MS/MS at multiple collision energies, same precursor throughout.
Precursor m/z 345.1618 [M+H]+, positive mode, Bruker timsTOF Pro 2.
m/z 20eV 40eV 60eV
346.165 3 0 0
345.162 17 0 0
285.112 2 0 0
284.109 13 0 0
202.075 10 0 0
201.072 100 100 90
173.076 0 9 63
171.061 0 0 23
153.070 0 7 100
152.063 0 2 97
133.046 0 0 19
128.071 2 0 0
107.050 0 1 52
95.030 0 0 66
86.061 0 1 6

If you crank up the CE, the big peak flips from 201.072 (C13H10FO+) to 153.070 (C12H9+).
Q: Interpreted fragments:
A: 284.109 C17H15FNO2+; 201.072 C13H10FO+; 173.076 C12H10F+; 171.061 C12H8F+; 153.070 C12H9+; 152.063 C12H8+; 95.030 C6H4F+
Q: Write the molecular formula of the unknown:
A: C19H21FN2O3
Q: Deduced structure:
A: O=C(CC1CNCCO1)NCc1ccc(Oc2ccc(F)cc2)cc1
